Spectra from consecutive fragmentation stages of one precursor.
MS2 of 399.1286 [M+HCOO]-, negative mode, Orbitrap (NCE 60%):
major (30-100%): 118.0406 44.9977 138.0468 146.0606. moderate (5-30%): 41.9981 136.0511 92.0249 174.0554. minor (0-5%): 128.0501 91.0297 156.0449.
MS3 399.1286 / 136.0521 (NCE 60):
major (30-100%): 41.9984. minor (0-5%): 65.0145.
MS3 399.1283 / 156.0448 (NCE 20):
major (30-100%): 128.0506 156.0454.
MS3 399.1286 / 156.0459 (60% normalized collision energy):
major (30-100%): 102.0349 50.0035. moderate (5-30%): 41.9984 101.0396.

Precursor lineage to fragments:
C17H18F3N4O4-, minus C11H12F3NO3 gives C6H6N3O-
C17H18F3N4O4-, minus C7H12F3N3O3 gives C10H6NO-
C17H18F3N4O4-, minus C7H12F3N3O3 gives C10H6NO-
Question: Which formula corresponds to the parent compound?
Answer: C16H17F3N4O2
Question: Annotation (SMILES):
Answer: O=C(NCc1nccn1CC(F)(F)F)NC1c2ccccc2CC1O
